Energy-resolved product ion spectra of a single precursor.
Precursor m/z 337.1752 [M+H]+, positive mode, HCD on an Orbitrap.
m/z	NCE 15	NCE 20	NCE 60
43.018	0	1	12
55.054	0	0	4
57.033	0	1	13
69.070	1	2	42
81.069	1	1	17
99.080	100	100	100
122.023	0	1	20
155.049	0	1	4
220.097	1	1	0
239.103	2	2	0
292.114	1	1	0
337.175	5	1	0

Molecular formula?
C17H24N2O5
Tentative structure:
COC(=O)CCCNC(=O)c1ccc(OCC2CCOCC2)nc1
